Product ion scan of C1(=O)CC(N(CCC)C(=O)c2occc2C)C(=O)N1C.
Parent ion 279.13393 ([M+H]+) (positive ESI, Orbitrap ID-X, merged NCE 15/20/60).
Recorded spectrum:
major at m/z 109.02819 [C6H5O2+].
moderate at m/z 279.13453 [C14H19N2O4+] / 125.10725 [C7H13N2+] / 53.03836 [C4H5+] / 155.08150 [C7H11N2O2+].
minor at m/z 81.03315 [C5H5O+] / 251.13958 [C13H19N2O3+] / 65.03825 [C5H5+].
